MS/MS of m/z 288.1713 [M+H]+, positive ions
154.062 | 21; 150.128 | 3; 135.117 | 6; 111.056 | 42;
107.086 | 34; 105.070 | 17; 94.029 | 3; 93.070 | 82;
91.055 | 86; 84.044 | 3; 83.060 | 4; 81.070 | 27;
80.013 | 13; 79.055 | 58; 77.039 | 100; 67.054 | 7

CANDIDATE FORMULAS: C7H23FN7O2P (+1.9 ppm), C16H21N3O2 (+2.3 ppm), C15H26ClNO2 (-4.1 ppm); 14 CHNOPSFCl formulas within 10 ppm
FORMULA: C16H21N3O2
SMILES: Cn1nc(C(=O)NC2CC3CC2C2CCCC32)ccc1=O
INSTRUMENT: Bruker timsTOF Pro 2
COLLISION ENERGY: 60 eV
CCS: 180.1
